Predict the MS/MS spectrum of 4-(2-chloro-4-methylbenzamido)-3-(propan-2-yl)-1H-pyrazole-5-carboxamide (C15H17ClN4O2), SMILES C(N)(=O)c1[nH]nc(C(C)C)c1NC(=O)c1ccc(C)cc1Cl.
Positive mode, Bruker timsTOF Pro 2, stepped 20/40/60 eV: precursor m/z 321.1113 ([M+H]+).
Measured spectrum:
89.039 107
99.000 62
125.016 408
153.011 919
163.038 23
178.062 655
303.102 114
304.086 999
